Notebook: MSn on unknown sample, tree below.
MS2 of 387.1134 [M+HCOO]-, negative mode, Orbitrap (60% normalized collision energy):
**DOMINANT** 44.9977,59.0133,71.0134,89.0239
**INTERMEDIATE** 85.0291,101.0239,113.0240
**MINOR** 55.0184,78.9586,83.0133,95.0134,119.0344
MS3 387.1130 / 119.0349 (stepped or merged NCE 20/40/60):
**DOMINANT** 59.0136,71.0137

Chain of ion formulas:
C13H23O13-, minus C9H16O9 gives C4H7O4-
Formula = C12H22O11
Class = Organooxygen compounds / Carbohydrates and carbohydrate conjugates
Smiles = OCC1OC(OC2OC(CO)C(O)C(O)C2O)C(O)C(O)C1O
Name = trehalose
Reported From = Caenorhabditis elegans, Streptomyces coelicolor, Streptomyces albidoflavus, among others
